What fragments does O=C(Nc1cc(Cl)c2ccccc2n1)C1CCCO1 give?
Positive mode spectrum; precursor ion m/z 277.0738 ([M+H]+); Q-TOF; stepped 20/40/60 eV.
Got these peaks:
```text
'71.050' '0.11' (C4H7O+),
'126.034' '0.04' (C9H4N+),
'127.042' '0.05' (C9H5N+),
'162.011' '0.27' (C9H5ClN+),
'179.037' '0.72' (C9H8ClN2+),
'205.016' '0.03' (C10H6ClN2O+),
'277.074' '1.00' (C14H14ClN2O2+)
```
Collision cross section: 159.9
